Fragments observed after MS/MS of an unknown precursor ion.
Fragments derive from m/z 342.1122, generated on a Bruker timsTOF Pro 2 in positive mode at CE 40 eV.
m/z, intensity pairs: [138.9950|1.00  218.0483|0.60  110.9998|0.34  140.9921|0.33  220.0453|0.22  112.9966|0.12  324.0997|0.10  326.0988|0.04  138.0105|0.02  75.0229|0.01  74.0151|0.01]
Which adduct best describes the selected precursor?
[M+H]+
Write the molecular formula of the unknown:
C17H16ClN5O
Which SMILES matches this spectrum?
Cc1cc(C)nc(-n2nc(C)cc2NC(=O)c2cccc(Cl)c2)n1
